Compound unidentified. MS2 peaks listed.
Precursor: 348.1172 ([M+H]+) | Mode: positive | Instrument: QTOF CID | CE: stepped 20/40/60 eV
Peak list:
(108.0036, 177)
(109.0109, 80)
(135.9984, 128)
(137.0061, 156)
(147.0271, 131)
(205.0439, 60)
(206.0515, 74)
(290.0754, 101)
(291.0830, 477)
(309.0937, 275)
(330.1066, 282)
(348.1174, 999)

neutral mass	347.1092
fragments	330.1066 C20H16N3S+; 309.0937 C17H15N3OS+; 147.0271 C9H7S+; 137.0061 C7H5OS+; 108.0036 C6H4S+
formula	C20H17N3OS
groups	amide, thioether, benzene ring, pyrazole, alkyne
smiles	C#CCSc1cccc(C(=O)Nc2nn(-c3ccccc3)cc2C)c1
name	N-(4-methyl-1-phenyl-1H-pyrazol-3-yl)-3-(prop-2-yn-1-ylsulfanyl)benzamide
